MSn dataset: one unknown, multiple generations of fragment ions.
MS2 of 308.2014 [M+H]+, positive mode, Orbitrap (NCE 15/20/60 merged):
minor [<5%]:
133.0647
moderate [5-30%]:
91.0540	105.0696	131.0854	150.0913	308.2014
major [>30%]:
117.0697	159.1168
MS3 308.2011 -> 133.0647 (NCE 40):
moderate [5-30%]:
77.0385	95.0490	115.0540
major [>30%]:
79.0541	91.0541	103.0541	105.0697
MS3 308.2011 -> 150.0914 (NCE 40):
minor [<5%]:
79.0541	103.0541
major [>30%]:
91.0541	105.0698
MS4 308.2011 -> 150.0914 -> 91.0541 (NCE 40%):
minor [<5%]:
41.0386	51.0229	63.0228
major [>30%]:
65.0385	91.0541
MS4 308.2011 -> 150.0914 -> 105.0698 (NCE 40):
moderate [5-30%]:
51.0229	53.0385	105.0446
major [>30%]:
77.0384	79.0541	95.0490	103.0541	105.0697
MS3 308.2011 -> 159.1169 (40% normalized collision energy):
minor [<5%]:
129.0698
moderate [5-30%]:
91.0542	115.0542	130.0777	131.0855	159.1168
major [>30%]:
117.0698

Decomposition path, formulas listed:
C21H26NO+ -(C12H17N)-> C9H9O+
C21H26NO+ -(C12H14)-> C9H12NO+ -(C2H5NO)-> C7H7+
C21H26NO+ -(C12H14)-> C9H12NO+ -(CH3NO)-> C8H9+
C21H26NO+ -(C9H11NO)-> C12H15+
Formula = C21H25NO
Smiles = CC(NC(=O)CCc1ccccc1)c1ccc2c(c1)CCCC2
